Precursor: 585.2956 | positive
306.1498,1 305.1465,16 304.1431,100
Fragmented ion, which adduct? [2M+Na]+
Neutral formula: C17H19N3O
Looking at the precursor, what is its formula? C34H38N6NaO2+
Instrument: Bruker timsTOF Pro 2
Energy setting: 40 eV
CCS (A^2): 237.7
